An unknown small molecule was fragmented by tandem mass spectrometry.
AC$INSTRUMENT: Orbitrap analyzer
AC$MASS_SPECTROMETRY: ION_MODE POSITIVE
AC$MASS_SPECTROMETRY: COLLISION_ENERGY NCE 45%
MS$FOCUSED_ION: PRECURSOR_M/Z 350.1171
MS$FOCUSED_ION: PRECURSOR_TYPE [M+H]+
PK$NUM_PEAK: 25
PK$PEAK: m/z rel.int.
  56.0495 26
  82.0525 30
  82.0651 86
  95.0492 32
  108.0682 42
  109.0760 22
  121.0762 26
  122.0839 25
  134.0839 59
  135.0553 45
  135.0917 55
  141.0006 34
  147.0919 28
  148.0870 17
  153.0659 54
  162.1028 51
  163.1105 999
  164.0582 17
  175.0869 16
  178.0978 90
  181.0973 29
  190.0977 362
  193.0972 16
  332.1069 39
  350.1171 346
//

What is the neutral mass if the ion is [M+H]+? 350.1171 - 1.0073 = 349.1098 Da.
Of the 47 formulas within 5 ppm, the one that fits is C16H19N3O4S (+0.6 ppm, RDBE 9).
Fragment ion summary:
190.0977 C10H12N3O+, loss of C6H8O3S
178.0978 C9H12N3O+, loss of C7H8O3S
163.1105 C9H13N3+, loss of C7H7O4S
153.0659 C7H9N2O2+, loss of C9H11NO2S
135.0917 C8H11N2+, loss of C8H9NO4S
134.0839 C8H10N2+, loss of C8H10NO4S
82.0651 C5H8N+, loss of C11H12N2O4S
Output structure Cc1[nH]c(C2CCN(S(=O)(=O)c3ccccc3)CC2)nc1C(=O)O, formula C16H19N3O4S.
